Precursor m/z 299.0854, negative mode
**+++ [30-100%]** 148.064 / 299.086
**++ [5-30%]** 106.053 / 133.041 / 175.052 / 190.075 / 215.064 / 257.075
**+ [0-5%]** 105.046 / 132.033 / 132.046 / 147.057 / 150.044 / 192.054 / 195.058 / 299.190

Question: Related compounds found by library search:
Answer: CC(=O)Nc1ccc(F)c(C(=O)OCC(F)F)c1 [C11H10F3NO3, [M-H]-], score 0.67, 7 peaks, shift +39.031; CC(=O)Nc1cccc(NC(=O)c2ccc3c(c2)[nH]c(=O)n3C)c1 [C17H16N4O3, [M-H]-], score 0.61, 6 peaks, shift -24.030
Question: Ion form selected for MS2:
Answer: [M-H]-
Question: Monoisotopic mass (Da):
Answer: 300.0922
Question: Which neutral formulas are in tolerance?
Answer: C13H14F2N2O4 (+1.7 ppm), C7H18FN6O2PS (-2.3 ppm), C17H17O3P (+3.8 ppm), C13H15ClF2N4 (-8.8 ppm); 48 CHNOPSFCl formulas within 10 ppm
Question: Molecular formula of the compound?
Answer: C13H14F2N2O4
Question: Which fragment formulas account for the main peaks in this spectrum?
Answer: 257.075 C11H11F2N2O3-; 190.075 C10H10N2O2-; 148.064 C8H8N2O-
Question: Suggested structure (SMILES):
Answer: CC(=O)Nc1cc(NC(C)=O)cc(C(=O)OCC(F)F)c1
Question: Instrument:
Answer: Bruker timsTOF Pro 2
Question: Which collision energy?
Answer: 20/40/60 eV combined
Question: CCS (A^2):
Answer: 171.0
